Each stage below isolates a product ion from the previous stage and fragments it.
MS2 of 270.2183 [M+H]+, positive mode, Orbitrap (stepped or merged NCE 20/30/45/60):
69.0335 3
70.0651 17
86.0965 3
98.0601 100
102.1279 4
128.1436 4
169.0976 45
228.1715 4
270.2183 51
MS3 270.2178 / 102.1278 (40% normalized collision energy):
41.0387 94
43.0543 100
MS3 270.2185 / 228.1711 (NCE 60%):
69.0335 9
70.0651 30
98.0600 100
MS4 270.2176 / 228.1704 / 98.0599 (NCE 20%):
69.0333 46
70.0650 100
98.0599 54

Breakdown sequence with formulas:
C14H28N3O2+, minus C8H12N2O2 gives C6H16N+
C14H28N3O2+, minus C3H6 gives C11H22N3O2+, minus C6H14N2O gives C5H8NO+
Q: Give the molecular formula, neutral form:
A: C14H27N3O2
Q: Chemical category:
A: Carboxylic acids and derivatives / Amino acids, peptides, and analogues
Q: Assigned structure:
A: CC(C)N(CCNC(=O)CN1CCCC1=O)C(C)C
Q: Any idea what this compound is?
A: pramiracetam
